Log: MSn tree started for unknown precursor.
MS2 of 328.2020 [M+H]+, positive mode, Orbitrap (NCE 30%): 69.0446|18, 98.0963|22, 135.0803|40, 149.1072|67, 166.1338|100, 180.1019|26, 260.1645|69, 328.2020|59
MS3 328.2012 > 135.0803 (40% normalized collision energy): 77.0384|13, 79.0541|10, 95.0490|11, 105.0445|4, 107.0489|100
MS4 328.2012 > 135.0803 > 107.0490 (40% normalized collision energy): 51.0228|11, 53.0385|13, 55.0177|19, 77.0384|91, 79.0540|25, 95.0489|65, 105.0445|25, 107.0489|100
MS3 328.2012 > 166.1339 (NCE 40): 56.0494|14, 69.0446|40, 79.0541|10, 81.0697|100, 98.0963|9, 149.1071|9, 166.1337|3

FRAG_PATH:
C19H26N3O2+ -(C10H15N3O)-> C9H11O+ -(C2H4)-> C7H7O+
C19H26N3O2+ -(C10H10O2)-> C9H16N3+
formula	C19H25N3O2
smiles	CCOc1ccc(CC(=O)NC2CCC(n3cccn3)CC2)cc1
